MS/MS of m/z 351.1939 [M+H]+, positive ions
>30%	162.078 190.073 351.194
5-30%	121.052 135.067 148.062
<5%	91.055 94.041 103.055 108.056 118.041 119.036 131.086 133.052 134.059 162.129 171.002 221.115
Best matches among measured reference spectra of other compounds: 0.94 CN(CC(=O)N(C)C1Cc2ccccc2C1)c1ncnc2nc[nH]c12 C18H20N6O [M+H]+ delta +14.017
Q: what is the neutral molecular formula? C19H22N6O
Which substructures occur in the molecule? amide; benzene ring; imidazole; pyrimidine
Structure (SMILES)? CN(CC1(c2ccccc2)CC1)C(=O)CN(C)c1ncnc2nc[nH]c12
MS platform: Bruker timsTOF Pro 2
Energy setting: stepped 20/40/60 eV
Collision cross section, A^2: 184.2
